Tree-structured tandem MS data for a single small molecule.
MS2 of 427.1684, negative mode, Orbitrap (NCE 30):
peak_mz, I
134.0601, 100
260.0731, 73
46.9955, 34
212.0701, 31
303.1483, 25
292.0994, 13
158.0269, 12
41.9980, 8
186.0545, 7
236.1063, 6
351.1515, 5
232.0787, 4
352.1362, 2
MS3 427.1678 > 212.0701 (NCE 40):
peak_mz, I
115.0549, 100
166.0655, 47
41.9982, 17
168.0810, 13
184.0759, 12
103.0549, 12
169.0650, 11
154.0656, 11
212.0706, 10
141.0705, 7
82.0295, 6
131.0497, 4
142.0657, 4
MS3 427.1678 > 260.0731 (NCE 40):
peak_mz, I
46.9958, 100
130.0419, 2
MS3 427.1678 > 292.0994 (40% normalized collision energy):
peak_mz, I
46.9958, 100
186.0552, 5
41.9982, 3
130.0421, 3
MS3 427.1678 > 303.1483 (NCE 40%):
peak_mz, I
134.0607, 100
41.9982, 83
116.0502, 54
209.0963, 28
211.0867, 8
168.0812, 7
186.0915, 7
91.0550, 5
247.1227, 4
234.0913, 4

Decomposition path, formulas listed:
C23H27N2O4S- -(C10H17NO2S)-> C13H10NO2-
C23H27N2O4S- -(C3H8O3S)-> C20H19N2O-
ADDUCT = [M-H]-
FORMULA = C23H28N2O4S
SMILES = COC(=O)C(CCSC)NC(=O)C(Cc1ccccc1)NC(=O)c1ccc(C)cc1
